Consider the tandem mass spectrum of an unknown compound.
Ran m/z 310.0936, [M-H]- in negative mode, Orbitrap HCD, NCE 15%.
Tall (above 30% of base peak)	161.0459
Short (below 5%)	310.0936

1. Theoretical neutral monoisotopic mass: 311.1018
2. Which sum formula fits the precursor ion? C15H12N5O3-
3. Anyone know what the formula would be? C15H13N5O3
4. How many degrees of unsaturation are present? 12
5. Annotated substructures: methoxy, urea, benzene ring
6. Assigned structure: COc1ccc(NC(=O)Nc2ccc3[nH]nnc(=O)c3c2)cc1
